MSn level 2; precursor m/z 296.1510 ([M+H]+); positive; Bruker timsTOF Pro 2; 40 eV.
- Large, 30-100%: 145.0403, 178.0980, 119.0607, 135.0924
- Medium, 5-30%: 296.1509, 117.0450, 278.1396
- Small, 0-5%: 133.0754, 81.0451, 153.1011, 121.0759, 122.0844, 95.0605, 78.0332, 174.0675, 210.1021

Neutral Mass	295.1433
Formula	C16H17N5O
Rdbe	11
Smiles	O=C(NCC1CCc2nccn2C1)c1cn2ccccc2n1
Name	N-({5H,6H,7H,8H-imidazo[1,2-a]pyridin-6-yl}methyl)imidazo[1,2-a]pyridine-2-carboxamide
